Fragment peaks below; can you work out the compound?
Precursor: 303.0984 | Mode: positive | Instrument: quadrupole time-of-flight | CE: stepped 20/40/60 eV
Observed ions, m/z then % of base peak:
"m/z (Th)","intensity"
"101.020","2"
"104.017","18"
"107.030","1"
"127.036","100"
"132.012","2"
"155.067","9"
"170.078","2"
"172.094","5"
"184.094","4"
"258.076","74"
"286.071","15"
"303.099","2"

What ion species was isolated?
[M+H]+
What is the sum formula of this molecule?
C13H16F2N2O2S
SMILES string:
CC(Cc1c(F)cccc1F)NC(=O)CSCC(N)=O
